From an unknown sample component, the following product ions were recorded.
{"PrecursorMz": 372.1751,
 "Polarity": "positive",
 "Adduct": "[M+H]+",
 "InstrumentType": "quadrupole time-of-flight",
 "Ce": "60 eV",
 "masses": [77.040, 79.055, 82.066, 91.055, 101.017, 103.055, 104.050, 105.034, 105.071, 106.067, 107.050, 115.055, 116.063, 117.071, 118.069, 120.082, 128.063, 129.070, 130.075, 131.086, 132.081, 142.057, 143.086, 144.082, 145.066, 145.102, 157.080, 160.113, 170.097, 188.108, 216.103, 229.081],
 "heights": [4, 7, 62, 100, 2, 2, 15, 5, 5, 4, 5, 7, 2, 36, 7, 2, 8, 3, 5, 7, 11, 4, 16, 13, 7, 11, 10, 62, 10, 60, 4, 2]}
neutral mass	371.1667
precursor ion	C20H26N3O2S+
fragments	188.108 C12H14NO+, 160.113 C11H14N+, 144.082 C10H10N+, 143.086 C11H11+, 117.071 C9H9+, 104.050 C7H6N+, 91.055 C7H7+, 82.066 C5H8N+
diagnostic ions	91.055 = benzyl/tropylium
formula	C20H25N3O2S
rdbe	10
groups	amide; lactam; benzene ring; thiazole
smiles	CC(C)(C)c1cnc(NC(=O)C(c2ccccc2)N2CCCCC2=O)s1
